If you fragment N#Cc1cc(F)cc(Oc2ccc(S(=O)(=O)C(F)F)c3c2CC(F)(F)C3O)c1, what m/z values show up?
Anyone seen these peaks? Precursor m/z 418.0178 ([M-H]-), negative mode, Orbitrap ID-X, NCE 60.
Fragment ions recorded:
strong (>30%): 136.020 [C7H3FNO-] 163.020 [C9H4FO2-]
medium (5-30%): 216.046 236.052 [C15H7FNO-] 244.040 264.047 [C16H7FNO2-] 282.037 [C16H6F2NO2-]
weak (<5%): 145.030 179.015 188.051 208.057 [C14H7FN-] 262.050
